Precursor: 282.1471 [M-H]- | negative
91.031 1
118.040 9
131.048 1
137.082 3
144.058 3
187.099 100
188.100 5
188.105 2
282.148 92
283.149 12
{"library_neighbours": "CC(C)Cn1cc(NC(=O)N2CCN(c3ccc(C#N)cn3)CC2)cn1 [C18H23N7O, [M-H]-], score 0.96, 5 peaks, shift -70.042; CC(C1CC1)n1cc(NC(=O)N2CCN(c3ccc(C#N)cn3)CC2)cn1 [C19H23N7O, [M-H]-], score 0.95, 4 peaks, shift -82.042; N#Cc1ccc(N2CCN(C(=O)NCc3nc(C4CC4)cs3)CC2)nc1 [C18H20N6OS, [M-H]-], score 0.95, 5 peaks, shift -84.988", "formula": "C14H17N7", "name": "6-{4-[(5-methyl-1H-1,2,4-triazol-3-yl)methyl]piperazin-1-yl}pyridine-3-carbonitrile", "smiles": "n1cc(C#N)ccc1N1CCN(Cc2n[nH]c(C)n2)CC1", "instrument": "Bruker timsTOF Pro 2", "collision_energy": "20 eV", "ccs": "173.4"}
